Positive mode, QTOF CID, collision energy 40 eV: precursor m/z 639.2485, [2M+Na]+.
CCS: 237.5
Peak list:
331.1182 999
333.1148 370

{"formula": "C16H21ClN2O2", "fragments": "331.1182 C16H21ClN2NaO2+"}
